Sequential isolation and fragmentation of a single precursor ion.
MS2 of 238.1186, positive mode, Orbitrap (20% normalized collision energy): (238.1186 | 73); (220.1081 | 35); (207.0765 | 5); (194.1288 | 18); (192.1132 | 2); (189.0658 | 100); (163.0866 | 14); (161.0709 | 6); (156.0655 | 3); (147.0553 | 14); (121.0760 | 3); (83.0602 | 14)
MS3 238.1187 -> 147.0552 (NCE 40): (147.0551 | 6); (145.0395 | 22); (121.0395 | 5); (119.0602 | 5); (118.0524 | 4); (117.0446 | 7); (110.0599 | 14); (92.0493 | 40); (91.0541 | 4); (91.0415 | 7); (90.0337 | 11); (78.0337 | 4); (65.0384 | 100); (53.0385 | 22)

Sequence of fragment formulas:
C11H16N3O3+ -(C3H9NO2)-> C8H7N2O+
So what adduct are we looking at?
[M+H]+
Molecular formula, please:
C11H15N3O3
Proposed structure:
CN1C(=O)CCC(C(=O)O)C1c1ccnn1C
